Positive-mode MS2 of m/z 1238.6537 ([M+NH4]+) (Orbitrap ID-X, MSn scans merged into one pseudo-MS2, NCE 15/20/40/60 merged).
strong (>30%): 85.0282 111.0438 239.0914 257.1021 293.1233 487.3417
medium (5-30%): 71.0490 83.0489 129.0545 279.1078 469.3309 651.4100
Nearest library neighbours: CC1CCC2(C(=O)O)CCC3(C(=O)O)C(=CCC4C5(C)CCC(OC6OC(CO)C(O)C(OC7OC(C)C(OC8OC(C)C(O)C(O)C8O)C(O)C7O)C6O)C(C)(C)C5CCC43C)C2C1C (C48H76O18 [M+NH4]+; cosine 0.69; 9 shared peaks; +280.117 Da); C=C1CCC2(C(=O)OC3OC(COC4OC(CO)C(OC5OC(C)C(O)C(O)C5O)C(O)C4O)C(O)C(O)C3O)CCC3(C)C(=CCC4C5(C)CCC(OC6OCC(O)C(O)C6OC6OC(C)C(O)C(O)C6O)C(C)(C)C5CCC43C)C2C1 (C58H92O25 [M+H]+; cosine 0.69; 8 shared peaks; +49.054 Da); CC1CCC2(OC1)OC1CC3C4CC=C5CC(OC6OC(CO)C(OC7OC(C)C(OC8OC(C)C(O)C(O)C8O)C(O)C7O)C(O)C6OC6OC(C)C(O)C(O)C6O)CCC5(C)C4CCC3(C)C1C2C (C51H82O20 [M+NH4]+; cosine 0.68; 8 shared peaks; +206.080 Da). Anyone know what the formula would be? C59H96O26. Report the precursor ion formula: C59H100NO26+. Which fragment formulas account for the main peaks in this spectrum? 293.1233 C12H21O8+, 239.0914 C12H15O5+, 111.0438 C6H7O2+. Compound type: Prenol lipids / Terpene glycosides. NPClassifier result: Terpenoids > Triterpenoids. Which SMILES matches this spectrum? CC1OC(OC2C(O)COC(OC3C(C)OC(OC4C(OC(=O)C56CCC(C)(C)CC5C5=CCC7C8(C)CC(O)C(OC9OC(C)C(O)C(O)C9O)C(C)(CO)C8CCC7(C)C5(C)CC6O)OC(C)C(O)C4O)C(O)C3O)C2O)C(O)C(O)C1O. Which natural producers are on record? Bellis perennis, Aster bellidiastrum.
